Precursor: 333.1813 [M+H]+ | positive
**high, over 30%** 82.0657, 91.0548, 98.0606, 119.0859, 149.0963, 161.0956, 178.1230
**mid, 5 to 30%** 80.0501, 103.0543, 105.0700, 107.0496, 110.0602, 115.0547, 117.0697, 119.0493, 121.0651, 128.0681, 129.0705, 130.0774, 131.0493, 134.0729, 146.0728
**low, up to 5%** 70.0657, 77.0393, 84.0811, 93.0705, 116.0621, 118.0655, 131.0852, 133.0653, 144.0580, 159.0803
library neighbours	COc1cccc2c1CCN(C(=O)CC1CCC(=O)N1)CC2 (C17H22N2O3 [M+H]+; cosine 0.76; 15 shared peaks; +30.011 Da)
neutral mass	332.1736
formula	C18H24N2O4
diagnostic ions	91.0548 = benzyl/tropylium
rdbe	8
smiles	COc1cccc2c1CCN(C(=O)C1CCC(C(=O)O)NC1)CC2
instrument	Bruker timsTOF Pro 2
collision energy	60 eV
ccs	176.1
